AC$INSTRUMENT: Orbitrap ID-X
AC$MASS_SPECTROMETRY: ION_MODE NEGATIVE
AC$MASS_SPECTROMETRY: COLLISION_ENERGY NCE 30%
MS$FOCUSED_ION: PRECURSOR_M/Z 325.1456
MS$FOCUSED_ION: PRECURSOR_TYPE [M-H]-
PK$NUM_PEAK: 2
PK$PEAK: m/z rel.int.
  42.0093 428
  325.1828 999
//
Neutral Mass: 326.1525
Formula: C13H22N6O2S
Precursor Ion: C13H21N6O2S-
Fragments: 42.0093 N3-
Smiles: [N-]=[N+]=NCCCNC(=O)CCCCC1SCC2NC(=O)NC21
Name: N-(3-Azidopropyl)biotinamide
